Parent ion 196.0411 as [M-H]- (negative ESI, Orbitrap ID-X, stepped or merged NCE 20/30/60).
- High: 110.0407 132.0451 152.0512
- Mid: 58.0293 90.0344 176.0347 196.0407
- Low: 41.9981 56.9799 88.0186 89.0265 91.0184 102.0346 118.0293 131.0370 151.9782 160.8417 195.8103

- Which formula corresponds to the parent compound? C9H8FNO3
- Deduced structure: CC(=O)Nc1cc(C(=O)O)ccc1F
- Can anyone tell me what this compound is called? 3-acetamido-4-fluorobenzoic acid
